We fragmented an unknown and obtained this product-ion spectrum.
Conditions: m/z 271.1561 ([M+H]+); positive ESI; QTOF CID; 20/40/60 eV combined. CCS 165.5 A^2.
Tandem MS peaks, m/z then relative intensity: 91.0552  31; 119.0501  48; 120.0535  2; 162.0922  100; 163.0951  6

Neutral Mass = 270.1481
Formula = C15H18N4O
Rdbe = 9
Groups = amide; benzene ring
Smiles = c1cc(C)ccc1C(=O)NCCn1cnnc1C1CC1
